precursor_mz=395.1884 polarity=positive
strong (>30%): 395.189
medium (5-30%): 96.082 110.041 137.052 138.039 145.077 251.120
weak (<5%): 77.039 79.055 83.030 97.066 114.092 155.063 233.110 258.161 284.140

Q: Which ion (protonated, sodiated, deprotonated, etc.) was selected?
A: [M+H]+
Q: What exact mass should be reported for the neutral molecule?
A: 394.1805
Q: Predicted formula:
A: C22H23FN4O2
Q: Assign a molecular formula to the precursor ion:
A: C22H24FN4O2+
Q: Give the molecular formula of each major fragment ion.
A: 251.120 C13H16FN2O2+; 137.052 C7H6FN2+; 110.041 C6H5FN+
Q: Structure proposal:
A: O=C(Cc1ccc(F)cn1)NC1CC(Cn2ccnc2-c2ccccc2)CC1O
Q: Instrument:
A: Bruker timsTOF Pro 2
Q: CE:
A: 20/40/60 eV combined
Q: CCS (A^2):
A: 196.5
